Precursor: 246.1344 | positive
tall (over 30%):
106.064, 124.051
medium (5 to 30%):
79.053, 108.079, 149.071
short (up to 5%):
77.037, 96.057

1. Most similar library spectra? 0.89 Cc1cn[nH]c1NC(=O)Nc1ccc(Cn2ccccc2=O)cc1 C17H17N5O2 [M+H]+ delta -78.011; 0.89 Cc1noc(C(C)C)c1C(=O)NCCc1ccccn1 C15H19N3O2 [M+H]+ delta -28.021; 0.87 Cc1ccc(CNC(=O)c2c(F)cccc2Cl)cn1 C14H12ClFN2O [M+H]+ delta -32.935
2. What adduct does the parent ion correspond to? [M+H]+
3. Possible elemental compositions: C12H15N5O (-2.2 ppm), C7H15F4N5 (+3.1 ppm), C12H20FNOS (+8.8 ppm); 8 CHNOPSFCl formulas within 10 ppm
4. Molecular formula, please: C12H15N5O
5. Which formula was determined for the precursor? C12H16N5O+
6. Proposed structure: Cc1cccnc1CNC(=O)Nc1ccnn1C
7. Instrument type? Bruker timsTOF Pro 2
8. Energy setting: 40 eV
9. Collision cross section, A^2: 156.6
